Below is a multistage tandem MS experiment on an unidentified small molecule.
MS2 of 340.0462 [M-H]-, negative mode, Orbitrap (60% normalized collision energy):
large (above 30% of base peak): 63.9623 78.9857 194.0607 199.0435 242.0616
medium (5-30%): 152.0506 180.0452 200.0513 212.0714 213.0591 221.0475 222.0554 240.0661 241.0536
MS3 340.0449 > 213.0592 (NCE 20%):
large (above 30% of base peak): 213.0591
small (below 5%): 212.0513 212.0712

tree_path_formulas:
C15H12F2NO4S- -(C2H4FO3S)-> C13H8FNO-
What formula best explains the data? C15H13F2NO4S
Class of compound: Diphenylethers
Elucidated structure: CC(=O)c1ccc(NS(C)(=O)=O)c(Oc2ccc(F)cc2F)c1
